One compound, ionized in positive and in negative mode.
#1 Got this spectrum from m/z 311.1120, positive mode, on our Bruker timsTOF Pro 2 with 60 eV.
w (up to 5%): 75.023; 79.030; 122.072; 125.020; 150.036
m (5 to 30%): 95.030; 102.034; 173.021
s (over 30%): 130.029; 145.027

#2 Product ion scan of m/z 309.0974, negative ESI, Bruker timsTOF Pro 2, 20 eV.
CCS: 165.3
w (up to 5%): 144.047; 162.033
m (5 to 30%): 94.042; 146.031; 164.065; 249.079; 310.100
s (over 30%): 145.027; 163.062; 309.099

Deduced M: 310.1047 from 311.1120 as [M+H]+; 310.1047 from 309.0974 as [M-H]-.
Q: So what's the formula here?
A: C14H13F3N4O
Q: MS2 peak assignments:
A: from the [M+H]+ precursor, 173.021 C8H4F3O+; 145.027 C7H4F3+; 130.029 C8H4NO+; 122.072 C6H8N3+; 102.034 C7H4N+
Q: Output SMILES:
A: O=C(NCCNc1cnccn1)c1ccccc1C(F)(F)F
